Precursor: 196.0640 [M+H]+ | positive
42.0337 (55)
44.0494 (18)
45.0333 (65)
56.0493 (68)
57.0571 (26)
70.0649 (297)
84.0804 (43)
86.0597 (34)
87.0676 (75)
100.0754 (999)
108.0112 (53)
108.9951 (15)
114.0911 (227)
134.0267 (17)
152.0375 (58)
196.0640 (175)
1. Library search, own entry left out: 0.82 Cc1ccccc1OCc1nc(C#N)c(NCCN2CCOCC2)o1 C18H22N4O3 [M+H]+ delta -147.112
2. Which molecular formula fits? C6H13NO4S
3. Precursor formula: C6H14NO4S+
4. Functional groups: tertiary amine, sulfonic acid, morpholine
5. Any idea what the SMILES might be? O=S(=O)(O)CCN1CCOCC1
6. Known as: MES
7. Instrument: Orbitrap ID-X
8. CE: NCE 45%
